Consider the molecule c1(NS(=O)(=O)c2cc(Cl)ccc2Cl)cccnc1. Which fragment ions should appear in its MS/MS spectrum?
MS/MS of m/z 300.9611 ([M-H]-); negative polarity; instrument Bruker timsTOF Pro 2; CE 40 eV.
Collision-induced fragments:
strong (>30%): 92.0387 [C5H4N2-] 93.0462 [C5H5N2-] 165.0459
medium (5-30%): 91.0307 [C5H3N2-] 201.0237 236.9991
weak (<5%): 160.9563 300.9597 [C11H7Cl2N2O2S-]
Ion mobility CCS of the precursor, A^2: 157.4
